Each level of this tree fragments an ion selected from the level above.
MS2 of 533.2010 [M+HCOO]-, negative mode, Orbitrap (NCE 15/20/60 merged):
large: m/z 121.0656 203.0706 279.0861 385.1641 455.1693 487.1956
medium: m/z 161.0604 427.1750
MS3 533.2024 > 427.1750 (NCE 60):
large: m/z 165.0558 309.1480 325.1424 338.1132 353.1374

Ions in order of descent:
C27H33O11- -(C3H6O4)-> C24H27O7-
FORMULA	C26H32O9
NAME	Terretonin
SMILES	C=C1CC2(O)C3(C)CCC(=O)C(C)(C)C3=C(O)C(=O)C2(C)C2C(=O)OC(C)(C(=O)OC)C(=O)C12C
